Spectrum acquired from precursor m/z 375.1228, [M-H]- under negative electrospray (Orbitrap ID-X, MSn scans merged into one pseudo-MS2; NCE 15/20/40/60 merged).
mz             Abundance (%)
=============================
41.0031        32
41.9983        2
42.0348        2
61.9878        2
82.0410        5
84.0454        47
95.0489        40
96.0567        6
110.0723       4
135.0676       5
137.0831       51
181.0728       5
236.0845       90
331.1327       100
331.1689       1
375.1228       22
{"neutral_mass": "376.1302", "candidate_formulas": "C18H21ClN4O3 (-0.4 ppm), C10H23Cl2FN8O2 (-1.1 ppm), C15H30ClFO3S2 (-2.2 ppm); 64 CHNOPSFCl formulas within 5 ppm", "formula": "C18H21ClN4O3", "diagnostic_ions": "41.9983 = cyanate", "smiles": "Cc1nnc2n1CC(C(=O)O)N(C(=O)CC(C)Cc1ccc(Cl)cc1)C2"}
